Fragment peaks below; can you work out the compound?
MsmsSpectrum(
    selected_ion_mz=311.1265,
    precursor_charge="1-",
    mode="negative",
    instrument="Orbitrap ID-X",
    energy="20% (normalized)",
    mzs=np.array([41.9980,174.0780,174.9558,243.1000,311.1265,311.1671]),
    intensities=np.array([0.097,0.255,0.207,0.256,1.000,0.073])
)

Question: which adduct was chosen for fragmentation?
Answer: [M-H]-
Question: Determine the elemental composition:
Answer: C15H16N6O2
Question: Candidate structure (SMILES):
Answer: Cc1nccn1-c1cc(NCCNC(=O)c2ccco2)ncn1
